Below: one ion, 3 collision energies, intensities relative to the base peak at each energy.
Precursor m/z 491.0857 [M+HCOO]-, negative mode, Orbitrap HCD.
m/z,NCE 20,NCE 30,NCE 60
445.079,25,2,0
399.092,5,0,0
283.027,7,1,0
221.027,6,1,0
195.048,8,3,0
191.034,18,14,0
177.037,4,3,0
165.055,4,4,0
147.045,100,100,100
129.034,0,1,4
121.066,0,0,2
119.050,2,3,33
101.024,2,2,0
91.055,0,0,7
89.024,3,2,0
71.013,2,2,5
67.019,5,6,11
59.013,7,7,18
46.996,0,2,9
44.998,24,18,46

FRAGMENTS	445.079 C18H21O11S-, 191.034 C10H7O4-, 147.045 C9H7O2-, 119.050 C8H7O-, 67.019 C4H3O-, 59.013 C2H3O2-, 44.998 CHO2-
FORMULA	C18H22O11S
NP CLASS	Terpenoids / Monoterpenoids / Iridoids monoterpenoids
NAME	Paederoside
SMILES	CSC(=O)OCC1=CC2OC(=O)C3=COC(OC4OC(CO)C(O)C(O)C4O)C1C32
